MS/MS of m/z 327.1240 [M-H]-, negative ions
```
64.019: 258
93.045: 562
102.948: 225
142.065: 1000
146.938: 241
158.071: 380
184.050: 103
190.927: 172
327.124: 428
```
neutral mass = 328.1324
candidate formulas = C15H16F4N4 (+0.5 ppm), C19H20O5 (+0.6 ppm), C20H24S2 (-2.0 ppm), C20H16N4O (-3.5 ppm), C9H21FN6O4S (-5.0 ppm); 26 CHNOPSFCl formulas within 5 ppm
formula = C20H16N4O
groups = amide, benzene ring, pyridine, pyrazole
smiles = Cc1c(C(=O)Nc2ccc3ccccc3c2)cnn1-c1ccccn1
instrument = Orbitrap ID-X
collision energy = stepped or merged NCE 20/30/60
